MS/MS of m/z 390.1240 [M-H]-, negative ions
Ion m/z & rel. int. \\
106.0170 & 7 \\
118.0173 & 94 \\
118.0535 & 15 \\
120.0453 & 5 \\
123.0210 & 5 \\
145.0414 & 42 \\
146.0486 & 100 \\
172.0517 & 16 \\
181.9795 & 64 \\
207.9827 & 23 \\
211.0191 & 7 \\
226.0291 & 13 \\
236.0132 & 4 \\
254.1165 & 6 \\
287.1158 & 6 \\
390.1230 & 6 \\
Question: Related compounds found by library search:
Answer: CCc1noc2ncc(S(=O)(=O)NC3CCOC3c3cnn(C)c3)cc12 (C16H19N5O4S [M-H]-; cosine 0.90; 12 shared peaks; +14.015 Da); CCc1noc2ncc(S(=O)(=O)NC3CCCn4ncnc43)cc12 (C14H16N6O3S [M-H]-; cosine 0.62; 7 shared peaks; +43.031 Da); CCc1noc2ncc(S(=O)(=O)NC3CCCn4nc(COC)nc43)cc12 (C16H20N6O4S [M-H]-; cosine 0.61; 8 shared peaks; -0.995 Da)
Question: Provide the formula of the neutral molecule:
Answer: C17H21N5O4S
Question: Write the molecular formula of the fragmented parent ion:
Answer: C17H20N5O4S-
Question: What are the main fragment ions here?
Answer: 226.0291 C8H8N3O3S-; 207.9827 C7H2N3O3S-; 145.0414 C8H5N2O-; 120.0453 C7H6NO-; 118.0535 C7H6N2-
Question: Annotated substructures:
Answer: sulfonamide, pyridine, pyrazole
Question: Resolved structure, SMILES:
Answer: CCc1noc2ncc(S(=O)(=O)NC3CCOC3c3cnn(CC)c3)cc12
Question: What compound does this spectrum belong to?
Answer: 3-ethyl-N-[(2R,3S)-2-(1-ethyl-1H-pyrazol-4-yl)oxolan-3-yl]-[1,2]oxazolo[5,4-b]pyridine-5-sulfonamide
Question: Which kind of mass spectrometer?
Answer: Bruker timsTOF Pro 2
Question: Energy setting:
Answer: 40 eV
Question: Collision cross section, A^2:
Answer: 188.2
